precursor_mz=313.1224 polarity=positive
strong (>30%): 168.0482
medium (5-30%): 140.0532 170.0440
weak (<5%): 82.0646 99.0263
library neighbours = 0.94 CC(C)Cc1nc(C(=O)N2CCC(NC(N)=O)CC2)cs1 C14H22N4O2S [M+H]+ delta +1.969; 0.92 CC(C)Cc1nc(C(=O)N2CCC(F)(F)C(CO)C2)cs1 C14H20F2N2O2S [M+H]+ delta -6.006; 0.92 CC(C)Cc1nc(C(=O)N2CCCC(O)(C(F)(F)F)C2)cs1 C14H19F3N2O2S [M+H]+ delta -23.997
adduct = [M+H]+
neutral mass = 312.1144
formula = C14H20N2O4S
fragments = 170.0440 C7H8NO4+; 168.0482 C8H10NOS+; 140.0532 C7H10NS+
smiles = CC(C)Cc1nc(C(=O)N2CCOC(CC(=O)O)C2)cs1
name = 2-{4-[2-(2-methylpropyl)-1,3-thiazole-4-carbonyl]morpholin-2-yl}acetic acid
instrument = Bruker timsTOF Pro 2
collision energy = 40 eV
ccs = 171.7
